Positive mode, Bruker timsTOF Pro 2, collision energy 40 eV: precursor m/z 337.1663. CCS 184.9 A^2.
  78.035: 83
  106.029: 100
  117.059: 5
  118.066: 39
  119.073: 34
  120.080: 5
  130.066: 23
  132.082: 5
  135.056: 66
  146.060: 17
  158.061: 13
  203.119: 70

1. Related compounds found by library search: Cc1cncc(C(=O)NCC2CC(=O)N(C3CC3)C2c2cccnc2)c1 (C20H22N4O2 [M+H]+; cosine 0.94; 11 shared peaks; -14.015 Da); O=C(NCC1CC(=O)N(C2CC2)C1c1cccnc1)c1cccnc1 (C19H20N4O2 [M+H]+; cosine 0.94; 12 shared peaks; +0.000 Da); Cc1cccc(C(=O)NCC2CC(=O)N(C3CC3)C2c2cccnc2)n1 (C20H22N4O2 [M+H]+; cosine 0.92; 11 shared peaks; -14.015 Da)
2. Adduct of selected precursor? [M+H]+
3. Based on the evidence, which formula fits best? C19H20N4O2
4. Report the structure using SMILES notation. O=C(NCC1CC(=O)N(C2CC2)C1c1cccnc1)c1ccccn1
